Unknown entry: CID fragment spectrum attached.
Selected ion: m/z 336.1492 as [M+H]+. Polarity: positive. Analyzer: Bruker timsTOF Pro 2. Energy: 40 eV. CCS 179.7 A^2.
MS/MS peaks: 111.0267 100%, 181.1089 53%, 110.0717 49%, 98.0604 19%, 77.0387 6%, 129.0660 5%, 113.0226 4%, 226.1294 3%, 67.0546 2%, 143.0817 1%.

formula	C15H21N5O2S
smiles	CC(NC(=O)CN1CCOC(c2nncn2C)C1)c1cccs1
